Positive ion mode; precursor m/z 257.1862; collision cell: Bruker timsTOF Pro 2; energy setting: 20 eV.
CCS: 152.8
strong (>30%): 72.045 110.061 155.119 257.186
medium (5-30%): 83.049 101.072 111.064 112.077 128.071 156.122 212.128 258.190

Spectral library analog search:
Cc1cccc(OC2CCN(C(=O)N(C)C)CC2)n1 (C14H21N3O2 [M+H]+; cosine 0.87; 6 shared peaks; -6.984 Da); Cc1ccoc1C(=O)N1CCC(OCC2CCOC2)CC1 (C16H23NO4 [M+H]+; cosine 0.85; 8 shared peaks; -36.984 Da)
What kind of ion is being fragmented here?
[M+H]+
How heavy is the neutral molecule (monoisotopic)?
256.1787
Formula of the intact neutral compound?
C13H24N2O3
Label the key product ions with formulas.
155.119 C8H15N2O+, 110.061 C6H8NO+, 101.072 C4H9N2O+, 83.049 C5H7O+, 72.045 C3H6NO+
In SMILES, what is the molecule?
CN(C)C(=O)N1CCC(OCC2CCOC2)CC1
